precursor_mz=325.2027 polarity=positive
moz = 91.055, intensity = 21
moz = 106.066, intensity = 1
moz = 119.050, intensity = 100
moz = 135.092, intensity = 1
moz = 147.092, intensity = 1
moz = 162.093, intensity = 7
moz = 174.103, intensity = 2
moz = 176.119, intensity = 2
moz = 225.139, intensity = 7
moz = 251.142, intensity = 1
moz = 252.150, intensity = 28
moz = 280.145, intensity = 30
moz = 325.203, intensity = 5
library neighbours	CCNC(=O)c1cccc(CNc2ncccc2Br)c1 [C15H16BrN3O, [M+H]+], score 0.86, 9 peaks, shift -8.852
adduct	[M+H]+
neutral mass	324.1950
formula	C19H24N4O
precursor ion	C19H25N4O+
fragments	280.145 C17H18N3O+, 252.150 C16H18N3+, 162.093 C10H12NO+, 119.050 C8H7O+, 91.055 C7H7+
smiles	CN(C)C(=O)c1cccc(CNc2ncnc3c2CCCCC3)c1
instrument	Bruker timsTOF Pro 2
collision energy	40 eV
ccs	182.9
